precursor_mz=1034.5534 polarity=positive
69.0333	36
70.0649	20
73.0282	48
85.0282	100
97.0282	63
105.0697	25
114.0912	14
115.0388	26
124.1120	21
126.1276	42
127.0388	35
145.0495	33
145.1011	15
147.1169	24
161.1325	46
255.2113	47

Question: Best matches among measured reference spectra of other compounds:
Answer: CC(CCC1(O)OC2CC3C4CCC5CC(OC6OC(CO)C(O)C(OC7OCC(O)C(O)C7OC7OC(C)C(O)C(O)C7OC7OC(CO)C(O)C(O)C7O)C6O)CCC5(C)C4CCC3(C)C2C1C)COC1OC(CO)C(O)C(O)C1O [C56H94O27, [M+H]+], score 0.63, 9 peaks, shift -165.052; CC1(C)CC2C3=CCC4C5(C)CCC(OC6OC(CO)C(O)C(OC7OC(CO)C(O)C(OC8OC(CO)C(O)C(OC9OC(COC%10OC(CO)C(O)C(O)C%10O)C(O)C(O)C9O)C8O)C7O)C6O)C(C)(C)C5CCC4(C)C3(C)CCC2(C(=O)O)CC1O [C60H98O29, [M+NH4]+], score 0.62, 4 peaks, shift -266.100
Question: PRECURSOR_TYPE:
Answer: [M+H]+
Question: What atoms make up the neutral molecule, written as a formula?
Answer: C50H83NO21
Question: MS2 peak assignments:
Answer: 145.0495 C6H9O4+; 127.0388 C6H7O3+; 126.1276 C8H16N+; 115.0388 C5H7O3+; 97.0282 C5H5O2+; 85.0282 C4H5O2+; 73.0282 C3H5O2+; 69.0333 C4H5O+
Question: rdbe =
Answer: 10
Question: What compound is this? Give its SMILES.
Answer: CC1CCC2(NC1)OC1CC3C4CCC5CC(OC6OC(CO)C(OC7OC(CO)C(O)C(OC8OCC(O)C(O)C8O)C7OC7OC(CO)C(O)C(O)C7O)C(O)C6O)CCC5(C)C4CCC3(C)C1C2C
Question: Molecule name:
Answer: Tomatine
Question: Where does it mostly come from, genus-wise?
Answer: Solanum
Question: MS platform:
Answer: Orbitrap ID-X
Question: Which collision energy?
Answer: merged NCE 20/45/60
